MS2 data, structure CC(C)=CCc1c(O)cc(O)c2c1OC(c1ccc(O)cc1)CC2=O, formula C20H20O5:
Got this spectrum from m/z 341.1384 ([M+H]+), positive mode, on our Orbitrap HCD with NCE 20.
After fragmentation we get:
strong (>30%): 285.0756 341.1380
medium (5-30%): 165.0180 183.0286 221.0808
weak (<5%): 121.0646 147.0432
